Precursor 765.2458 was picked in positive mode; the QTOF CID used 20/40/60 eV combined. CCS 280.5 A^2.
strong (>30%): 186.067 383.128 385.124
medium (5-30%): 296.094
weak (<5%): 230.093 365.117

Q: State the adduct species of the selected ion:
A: [2M+H]+
Q: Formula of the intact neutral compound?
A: C20H19ClN4O2
Q: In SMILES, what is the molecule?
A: Cn1cnc(-c2ccc(C(=O)N3CCOC(c4ccccc4Cl)C3)cc2)n1
